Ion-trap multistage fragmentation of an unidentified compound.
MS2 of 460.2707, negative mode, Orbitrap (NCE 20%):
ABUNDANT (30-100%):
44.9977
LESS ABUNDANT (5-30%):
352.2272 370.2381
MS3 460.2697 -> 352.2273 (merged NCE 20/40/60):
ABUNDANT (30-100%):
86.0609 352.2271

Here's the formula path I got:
C26H38NO6- -(C3H8O4)-> C23H30NO2-
Question: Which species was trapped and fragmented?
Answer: [M+HCOO]-
Question: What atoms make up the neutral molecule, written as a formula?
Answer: C25H37NO4
Question: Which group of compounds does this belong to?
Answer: Fatty Acyls / Eicosanoids
Question: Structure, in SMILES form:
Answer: CCNC(=O)CCCC=CCC1C(O)CC(O)C1C=CC(O)CCc1ccccc1
Question: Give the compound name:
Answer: Bimatoprost
